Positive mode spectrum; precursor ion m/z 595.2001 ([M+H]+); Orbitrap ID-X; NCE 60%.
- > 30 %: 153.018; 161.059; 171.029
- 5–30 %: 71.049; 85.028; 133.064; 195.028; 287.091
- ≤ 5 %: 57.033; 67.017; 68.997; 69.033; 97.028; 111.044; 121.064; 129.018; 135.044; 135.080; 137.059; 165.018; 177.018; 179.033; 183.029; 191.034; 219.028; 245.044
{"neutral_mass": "594.1949", "formula": "C28H34O14", "class": "Phenylpropanoids and polyketides > Flavonoids", "name": "Poncirin", "smiles": "OC1C(O)C(C)OC(OC2C(Oc3cc(O)c4c(c3)OC(c3ccc(OC)cc3)CC4=O)OC(CO)C(O)C2O)C1O", "main_genus": "Citrus"}
